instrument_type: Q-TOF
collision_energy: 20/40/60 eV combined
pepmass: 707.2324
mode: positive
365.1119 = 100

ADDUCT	[2M+Na]+
NEUTRAL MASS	342.1216
FORMULA	C18H18N2O5
